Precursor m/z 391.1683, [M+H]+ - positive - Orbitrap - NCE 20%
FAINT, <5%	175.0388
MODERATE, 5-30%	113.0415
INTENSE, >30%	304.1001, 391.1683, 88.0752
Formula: C20H26N2O4S
Smiles: COc1cccc2cc(C(=O)NCC3(N4CCOCC4)CCSCC3)oc12
